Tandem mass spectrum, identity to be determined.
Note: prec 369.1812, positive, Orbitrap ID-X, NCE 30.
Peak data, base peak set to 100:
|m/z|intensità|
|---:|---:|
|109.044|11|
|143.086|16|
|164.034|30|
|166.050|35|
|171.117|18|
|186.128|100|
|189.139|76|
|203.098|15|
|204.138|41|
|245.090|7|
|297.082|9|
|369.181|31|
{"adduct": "[M+H]+", "formula": "C21H24N2O4", "smiles": "C1CC(C(O)c2ccccc2C)CCN1C(=O)c1cncc(C(=O)OC)c1"}
